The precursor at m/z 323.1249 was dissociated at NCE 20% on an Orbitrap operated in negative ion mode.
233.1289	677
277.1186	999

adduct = [M+HCOO]-
neutral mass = 278.1267
formula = C14H18N2O4
precursor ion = C15H19N2O6-
fragments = 277.1186 C14H17N2O4-, 233.1289 C13H17N2O2-
smiles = CC1(C)CC(NC(=O)c2cccc(C(=O)O)n2)CCO1
